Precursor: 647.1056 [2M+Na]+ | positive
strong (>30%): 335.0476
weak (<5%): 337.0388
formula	C13H13FN2O4S
instrument	Bruker timsTOF Pro 2
collision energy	20 eV
ccs	235.2
